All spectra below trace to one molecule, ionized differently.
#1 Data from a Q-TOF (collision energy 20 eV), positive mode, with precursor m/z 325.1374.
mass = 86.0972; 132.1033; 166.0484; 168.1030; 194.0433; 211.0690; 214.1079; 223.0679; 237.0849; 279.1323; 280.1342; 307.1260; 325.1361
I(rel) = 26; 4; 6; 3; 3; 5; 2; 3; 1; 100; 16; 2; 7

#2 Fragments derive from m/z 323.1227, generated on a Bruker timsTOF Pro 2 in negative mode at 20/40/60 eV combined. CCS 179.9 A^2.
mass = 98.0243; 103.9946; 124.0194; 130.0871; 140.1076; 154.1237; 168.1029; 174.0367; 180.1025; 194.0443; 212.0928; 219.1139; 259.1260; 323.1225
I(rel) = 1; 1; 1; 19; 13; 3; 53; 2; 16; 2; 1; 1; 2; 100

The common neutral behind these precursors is 324.1301 from 325.1374 as [M+H]+, 324.1300 from 323.1227 as [M-H]-.
formula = C13H19F3N2O4
fragments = from the [M+H]+ precursor, 279.1323 C12H18F3N2O2+, 211.0690 C7H10F3N2O2+, 166.0484 C6H7F3NO+, 132.1033 C6H14NO2+, 86.0972 C5H12N+
smiles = CC(C)CC(NC(=O)C1CC(=O)N(CC(F)(F)F)C1)C(=O)O
